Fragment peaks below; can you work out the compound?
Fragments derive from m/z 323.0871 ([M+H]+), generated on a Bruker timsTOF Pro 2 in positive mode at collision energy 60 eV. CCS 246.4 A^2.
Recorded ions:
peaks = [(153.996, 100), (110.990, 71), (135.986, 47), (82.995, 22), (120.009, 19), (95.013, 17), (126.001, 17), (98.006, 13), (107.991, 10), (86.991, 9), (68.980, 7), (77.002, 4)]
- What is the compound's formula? C15H15FN2O3S
- What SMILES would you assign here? CC(CNC(=O)c1cc(C(N)=O)cs1)Oc1ccc(F)cc1
